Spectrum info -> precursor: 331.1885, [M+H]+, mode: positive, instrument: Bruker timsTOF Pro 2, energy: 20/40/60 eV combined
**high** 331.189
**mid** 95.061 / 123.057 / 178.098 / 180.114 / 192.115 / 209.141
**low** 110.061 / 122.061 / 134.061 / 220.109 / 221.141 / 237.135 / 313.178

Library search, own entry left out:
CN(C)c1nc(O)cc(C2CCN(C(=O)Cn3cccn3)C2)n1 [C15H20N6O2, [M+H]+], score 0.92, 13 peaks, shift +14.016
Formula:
C16H22N6O2
Major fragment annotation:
209.141 C10H17N4O+, 192.115 C10H14N3O+, 180.114 C9H14N3O+, 178.098 C9H12N3O+, 95.061 C5H7N2+
In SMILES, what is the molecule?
Cc1ccn(CC(=O)N2CCC(c3cc(O)nc(N(C)C)n3)C2)n1
